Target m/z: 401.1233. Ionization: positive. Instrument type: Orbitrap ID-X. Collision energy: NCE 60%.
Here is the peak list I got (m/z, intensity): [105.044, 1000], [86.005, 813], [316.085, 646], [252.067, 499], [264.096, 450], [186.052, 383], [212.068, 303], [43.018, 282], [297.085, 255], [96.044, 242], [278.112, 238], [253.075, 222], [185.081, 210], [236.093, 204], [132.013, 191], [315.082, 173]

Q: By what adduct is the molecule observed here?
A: [M+H]+
Q: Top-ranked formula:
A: C20H15F3N4O2
Q: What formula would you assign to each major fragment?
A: 297.085 C14H12F3N2O2+, 212.068 C11H9F3N+, 105.044 C6H5N2+, 96.044 C5H6NO+, 43.018 C2H3O+
Q: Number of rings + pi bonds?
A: 14
